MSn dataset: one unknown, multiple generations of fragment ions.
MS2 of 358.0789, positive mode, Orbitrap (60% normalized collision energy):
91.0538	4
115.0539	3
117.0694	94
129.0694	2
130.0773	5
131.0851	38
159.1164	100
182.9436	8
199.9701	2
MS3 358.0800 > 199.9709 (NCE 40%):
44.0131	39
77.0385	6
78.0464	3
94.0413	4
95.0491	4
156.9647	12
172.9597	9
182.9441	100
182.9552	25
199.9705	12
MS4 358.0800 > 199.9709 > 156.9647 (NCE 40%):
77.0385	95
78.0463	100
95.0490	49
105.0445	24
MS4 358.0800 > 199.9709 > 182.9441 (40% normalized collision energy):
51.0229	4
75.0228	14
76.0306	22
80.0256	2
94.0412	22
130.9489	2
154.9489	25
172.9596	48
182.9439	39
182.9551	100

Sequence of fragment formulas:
C19H21BrNO+ -(C12H14)-> C7H7BrNO+ -(CHNO)-> C6H6Br+
C19H21BrNO+ -(C12H14)-> C7H7BrNO+ -(H3N)-> C7H4BrO+
Question: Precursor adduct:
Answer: [M+H]+
Question: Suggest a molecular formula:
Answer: C19H20BrNO
Question: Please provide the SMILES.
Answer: N(C(=O)c1ccc(Br)cc1)C(C)c1ccc2c(c1)CCCC2
